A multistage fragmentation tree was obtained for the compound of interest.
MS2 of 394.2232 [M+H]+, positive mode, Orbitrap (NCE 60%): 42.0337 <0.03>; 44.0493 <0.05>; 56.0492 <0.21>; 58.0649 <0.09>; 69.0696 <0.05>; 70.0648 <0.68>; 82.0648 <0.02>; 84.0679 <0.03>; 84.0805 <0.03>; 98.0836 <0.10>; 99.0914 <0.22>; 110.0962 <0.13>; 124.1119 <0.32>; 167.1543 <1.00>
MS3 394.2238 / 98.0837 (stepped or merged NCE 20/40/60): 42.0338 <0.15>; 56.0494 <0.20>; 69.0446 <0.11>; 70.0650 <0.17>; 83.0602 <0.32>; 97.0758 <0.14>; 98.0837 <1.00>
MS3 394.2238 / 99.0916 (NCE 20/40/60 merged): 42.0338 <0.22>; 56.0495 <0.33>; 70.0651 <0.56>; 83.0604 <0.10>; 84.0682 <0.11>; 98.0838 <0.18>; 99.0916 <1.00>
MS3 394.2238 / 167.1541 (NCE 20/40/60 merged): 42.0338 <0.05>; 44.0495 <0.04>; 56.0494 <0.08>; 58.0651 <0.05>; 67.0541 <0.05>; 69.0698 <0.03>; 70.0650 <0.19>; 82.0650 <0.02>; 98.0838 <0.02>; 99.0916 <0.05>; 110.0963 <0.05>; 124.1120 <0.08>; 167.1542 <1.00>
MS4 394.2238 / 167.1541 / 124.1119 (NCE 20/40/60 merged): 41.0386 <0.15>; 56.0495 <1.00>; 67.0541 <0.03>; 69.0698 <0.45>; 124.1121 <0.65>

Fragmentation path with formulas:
C22H28N5O2+, minus C17H18N3O2 gives C5H10N2+
C22H28N5O2+, minus C17H17N3O2 gives C5H11N2+
C22H28N5O2+, minus C12H9N3O2 gives C10H19N2+, minus C2H5N gives C8H14N+
Formula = C22H27N5O2
Smiles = c1(-c2noc(C)c2-c2nnc(CN3CCN(C4CCCC4)CC3)o2)ccccc1
Name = 1-cyclopentyl-4-{[5-(5-methyl-3-phenyl-1,2-oxazol-4-yl)-1,3,4-oxadiazol-2-yl]methyl}piperazine
